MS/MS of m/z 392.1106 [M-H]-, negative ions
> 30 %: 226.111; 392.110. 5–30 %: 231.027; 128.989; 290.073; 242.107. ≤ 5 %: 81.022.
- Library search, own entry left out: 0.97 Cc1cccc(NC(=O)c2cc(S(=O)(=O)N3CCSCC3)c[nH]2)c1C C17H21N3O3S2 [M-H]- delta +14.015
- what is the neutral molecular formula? C18H23N3O3S2
- Fragment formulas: 231.027 C8H11N2O2S2-, 226.111 C14H14N2O-, 128.989 C4H3NO2S-
- Canonical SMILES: CC(C)c1ccccc1NC(=O)c1cc(S(=O)(=O)N2CCSCC2)c[nH]1
- Instrument: Bruker timsTOF Pro 2
- Which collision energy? 40 eV
- Collision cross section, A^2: 199.5
